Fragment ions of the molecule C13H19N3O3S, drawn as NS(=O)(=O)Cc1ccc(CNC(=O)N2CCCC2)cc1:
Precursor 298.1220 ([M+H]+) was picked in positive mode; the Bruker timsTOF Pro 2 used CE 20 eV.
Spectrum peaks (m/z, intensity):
72.081 : 11 C4H10N+ / 98.061 : 10 C5H8NO+ / 184.043 : 4 C8H10NO2S+ / 217.134 : 100 C13H17N2O+ / 298.123 : 23 C13H20N3O3S+
